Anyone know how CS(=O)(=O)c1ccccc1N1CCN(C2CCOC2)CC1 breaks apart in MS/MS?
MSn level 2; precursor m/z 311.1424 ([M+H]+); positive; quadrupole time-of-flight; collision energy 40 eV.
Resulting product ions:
92.051 / 26; 114.092 / 25; 119.074 / 30; 198.060 / 100; 238.078 / 72; 241.101 / 22; 283.111 / 28; 311.143 / 30
CCS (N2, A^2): 162.7
